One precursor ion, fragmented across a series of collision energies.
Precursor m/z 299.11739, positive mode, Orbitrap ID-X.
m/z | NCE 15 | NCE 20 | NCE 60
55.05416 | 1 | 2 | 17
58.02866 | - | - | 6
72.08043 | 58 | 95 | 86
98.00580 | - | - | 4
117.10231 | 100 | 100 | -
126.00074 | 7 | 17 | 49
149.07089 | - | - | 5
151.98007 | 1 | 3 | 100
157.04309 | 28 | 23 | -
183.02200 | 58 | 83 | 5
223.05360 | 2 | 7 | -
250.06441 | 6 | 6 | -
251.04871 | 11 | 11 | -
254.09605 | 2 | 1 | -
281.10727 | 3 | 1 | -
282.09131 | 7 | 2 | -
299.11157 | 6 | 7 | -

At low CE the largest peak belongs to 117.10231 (C5H13N2O+); by high CE, 151.98007 (C6H2NO2S+) is largest.
1. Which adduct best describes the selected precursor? [M+H]+
2. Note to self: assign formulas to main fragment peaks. 251.04871 C11H11N2O3S+, 183.02200 C7H7N2O2S+, 157.04309 C6H9N2OS+, 151.98007 C6H2NO2S+, 126.00074 C5H4NOS+, 117.10231 C5H13N2O+, 72.08043 C4H10N+, 55.05416 C4H7+
3. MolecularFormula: C12H18N4O3S
4. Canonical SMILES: CNC(=O)c1ccsc1NC(=O)NC(C(N)=O)C(C)C
